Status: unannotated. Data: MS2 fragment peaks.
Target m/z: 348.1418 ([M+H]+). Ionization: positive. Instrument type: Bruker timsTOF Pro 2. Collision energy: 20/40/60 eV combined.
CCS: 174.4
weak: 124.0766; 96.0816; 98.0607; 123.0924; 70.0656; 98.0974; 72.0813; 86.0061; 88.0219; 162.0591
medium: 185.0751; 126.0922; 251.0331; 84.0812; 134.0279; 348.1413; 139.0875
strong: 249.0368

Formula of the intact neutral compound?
C14H25N3O3S2
Which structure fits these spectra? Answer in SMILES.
O=C(C1CSCN1S(=O)(=O)N1CCCCCC1)N1CCCC1
What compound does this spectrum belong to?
1-{[4-(pyrrolidine-1-carbonyl)-1,3-thiazolidin-3-yl]sulfonyl}azepane
